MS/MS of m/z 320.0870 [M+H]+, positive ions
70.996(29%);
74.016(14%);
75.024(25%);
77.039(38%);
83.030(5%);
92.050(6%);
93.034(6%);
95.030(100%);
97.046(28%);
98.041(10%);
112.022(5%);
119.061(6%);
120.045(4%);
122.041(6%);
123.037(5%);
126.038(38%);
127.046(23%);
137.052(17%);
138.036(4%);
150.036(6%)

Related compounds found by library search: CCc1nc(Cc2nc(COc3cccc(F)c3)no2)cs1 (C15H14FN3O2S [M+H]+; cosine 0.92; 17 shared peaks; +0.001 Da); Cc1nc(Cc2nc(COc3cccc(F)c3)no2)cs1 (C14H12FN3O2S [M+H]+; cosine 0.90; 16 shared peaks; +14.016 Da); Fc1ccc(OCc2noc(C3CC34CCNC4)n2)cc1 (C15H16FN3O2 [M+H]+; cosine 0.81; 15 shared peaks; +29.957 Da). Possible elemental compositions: C9H20Cl2FN5S (-1.0 ppm), C15H14FN3O2S (+2.0 ppm), C10H9F4N7O (-2.3 ppm), C13H19FNO3PS (-3.2 ppm), C9H19ClFN3O4S (+8.9 ppm); 64 CHNOPSFCl formulas within 10 ppm. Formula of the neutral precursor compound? C15H14FN3O2S. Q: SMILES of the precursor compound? c1sc(CC)nc1Cc1nc(COc2ccccc2F)no1. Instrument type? Bruker timsTOF Pro 2. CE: 60 eV. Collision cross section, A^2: 168.6.
